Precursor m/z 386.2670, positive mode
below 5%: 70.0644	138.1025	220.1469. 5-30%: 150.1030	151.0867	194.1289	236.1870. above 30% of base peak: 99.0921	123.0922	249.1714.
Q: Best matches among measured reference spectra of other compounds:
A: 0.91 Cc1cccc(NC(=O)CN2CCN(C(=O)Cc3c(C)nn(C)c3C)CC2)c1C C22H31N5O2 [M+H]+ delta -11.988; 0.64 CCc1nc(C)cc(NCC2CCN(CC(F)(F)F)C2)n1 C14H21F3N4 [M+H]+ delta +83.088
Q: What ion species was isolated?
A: [M+H]+
Q: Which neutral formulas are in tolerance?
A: C22H34F3NO (+1.2 ppm), C20H31N7O (+1.9 ppm), C20H39N3S2 (+3.1 ppm); 28 CHNOPSFCl formulas within 10 ppm
Q: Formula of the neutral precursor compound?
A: C20H31N7O
Q: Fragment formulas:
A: 249.1714 C13H21N4O+, 123.0922 C7H11N2+, 99.0921 C5H11N2+
Q: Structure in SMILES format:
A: C1CN(Cc2nnc3n2CCCCC3)CCN1C(=O)Cc1c(C)nn(C)c1C
Q: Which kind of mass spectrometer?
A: Bruker timsTOF Pro 2
Q: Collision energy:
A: 40 eV
Q: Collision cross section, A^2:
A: 185.2
